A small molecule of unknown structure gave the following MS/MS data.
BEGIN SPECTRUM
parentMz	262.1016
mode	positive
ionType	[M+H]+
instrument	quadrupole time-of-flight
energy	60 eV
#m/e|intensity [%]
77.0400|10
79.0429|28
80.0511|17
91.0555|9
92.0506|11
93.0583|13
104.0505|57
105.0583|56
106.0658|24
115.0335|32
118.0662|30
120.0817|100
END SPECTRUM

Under [M+H]+, neutral M equals 262.1016 - 1.0073 = 261.0943 Da.
Of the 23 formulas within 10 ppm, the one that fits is C13H15N3OS (+2.8 ppm, RDBE 8).
Formulas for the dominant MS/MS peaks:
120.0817 C8H10N+, loss of C5H6N2OS
118.0662 C8H8N+, loss of C5H8N2OS
115.0335 C4H7N2S+, loss of C9H9NO
105.0583 C7H7N+, loss of C6H9N2OS
104.0505 C7H6N+, loss of C6H10N2OS
Substructures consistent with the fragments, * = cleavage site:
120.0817 *CC(C)c1ccncc1
118.0662 *CC(C)c1ccncc1
115.0335 *Nc1nc(C)cs1
105.0583 *C(C)c1ccncc1
The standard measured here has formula C13H15N3OS and structure Cc1csc(NC(=O)CC(C)c2ccncc2)n1.
